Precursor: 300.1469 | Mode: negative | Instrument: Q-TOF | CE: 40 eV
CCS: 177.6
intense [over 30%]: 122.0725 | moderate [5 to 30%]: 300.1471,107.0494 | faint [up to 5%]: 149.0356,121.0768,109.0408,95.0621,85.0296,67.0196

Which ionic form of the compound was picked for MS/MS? [M-H]-
Anyone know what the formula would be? C15H19N5O2
What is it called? (2S,3S)-N-(2-ethylpyrimidin-5-yl)-2-(1-methyl-1H-pyrazol-4-yl)oxolane-3-carboxamide
Compound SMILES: CCc1ncc(NC(=O)C2CCOC2c2cnn(C)c2)cn1
